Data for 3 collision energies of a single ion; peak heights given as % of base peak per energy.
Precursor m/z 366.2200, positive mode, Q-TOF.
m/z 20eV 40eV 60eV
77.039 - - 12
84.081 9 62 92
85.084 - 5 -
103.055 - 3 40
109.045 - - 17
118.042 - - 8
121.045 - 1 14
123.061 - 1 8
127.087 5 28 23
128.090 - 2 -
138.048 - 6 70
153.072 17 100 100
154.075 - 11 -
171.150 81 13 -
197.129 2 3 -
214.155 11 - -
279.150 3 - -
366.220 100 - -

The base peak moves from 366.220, C19H29FN3O3+, at the lowest energy to 153.072, C9H10FO+, at the highest.
Precursor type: [M+H]+
Main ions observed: 214.155 C10H20N3O2+; 171.150 C9H19N2O+; 153.072 C9H10FO+; 127.087 C6H11N2O+; 121.045 C8H6F+; 109.045 C7H6F+; 103.055 C8H7+; 84.081 C5H10N+
Elemental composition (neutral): C19H28FN3O3
Predicted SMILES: C1CCN(C(=O)NC(C)c2ccc(OC)c(F)c2)C1CN1CCOCC1
